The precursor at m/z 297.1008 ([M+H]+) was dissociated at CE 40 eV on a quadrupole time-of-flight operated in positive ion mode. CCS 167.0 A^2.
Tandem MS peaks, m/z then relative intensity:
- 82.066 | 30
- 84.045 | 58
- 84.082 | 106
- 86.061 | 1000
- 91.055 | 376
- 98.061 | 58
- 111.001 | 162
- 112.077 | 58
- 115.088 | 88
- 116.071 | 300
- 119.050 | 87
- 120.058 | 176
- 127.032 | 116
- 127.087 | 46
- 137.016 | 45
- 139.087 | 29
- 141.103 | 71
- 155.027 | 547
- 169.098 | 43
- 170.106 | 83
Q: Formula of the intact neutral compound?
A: C14H17ClN2O3
Q: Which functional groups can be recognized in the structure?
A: amide; benzene ring; aryl chloride
Q: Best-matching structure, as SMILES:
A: CNC(=O)C1CN(C(=O)C(C)Oc2ccccc2Cl)C1
